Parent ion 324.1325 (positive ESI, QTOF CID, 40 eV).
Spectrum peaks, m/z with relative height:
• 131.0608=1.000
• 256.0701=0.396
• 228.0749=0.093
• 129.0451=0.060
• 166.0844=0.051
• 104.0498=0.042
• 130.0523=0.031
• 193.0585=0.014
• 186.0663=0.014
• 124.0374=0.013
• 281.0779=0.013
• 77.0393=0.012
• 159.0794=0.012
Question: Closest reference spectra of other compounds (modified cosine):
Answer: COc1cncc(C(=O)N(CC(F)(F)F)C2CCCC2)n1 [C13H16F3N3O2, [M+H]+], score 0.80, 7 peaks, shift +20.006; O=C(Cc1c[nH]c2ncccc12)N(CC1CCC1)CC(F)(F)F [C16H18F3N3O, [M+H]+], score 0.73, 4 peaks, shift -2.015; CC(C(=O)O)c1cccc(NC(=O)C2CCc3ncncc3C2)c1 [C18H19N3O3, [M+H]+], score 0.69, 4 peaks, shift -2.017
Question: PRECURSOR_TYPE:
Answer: [M+H]+
Question: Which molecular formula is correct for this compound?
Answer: C16H16F3N3O
Question: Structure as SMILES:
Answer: c1cccc2nc(C(=O)N(CC(F)(F)F)C(C)C3CC3)cnc12
Question: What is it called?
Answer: N-(1-cyclopropylethyl)-N-(2,2,2-trifluoroethyl)quinoxaline-2-carboxamide
